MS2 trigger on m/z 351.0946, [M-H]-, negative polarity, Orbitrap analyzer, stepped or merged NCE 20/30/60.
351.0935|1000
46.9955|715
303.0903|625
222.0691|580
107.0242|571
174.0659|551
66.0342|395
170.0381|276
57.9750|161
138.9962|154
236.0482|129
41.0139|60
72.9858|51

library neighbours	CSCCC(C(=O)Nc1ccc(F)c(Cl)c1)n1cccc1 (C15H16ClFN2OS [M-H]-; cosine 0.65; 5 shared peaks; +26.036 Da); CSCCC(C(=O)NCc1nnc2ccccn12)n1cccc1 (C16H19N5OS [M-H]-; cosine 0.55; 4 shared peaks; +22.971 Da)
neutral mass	352.1028
formula	C15H20N4O2S2
fragments	303.0903 C14H15N4O2S-; 222.0691 C10H12N3OS-; 46.9955 CH3S-
neutral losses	CH4S (methanethiol) to 303.0903
rdbe	8
smiles	CSCCC(C(=O)Nc1nnc(C2CCCO2)s1)n1cccc1
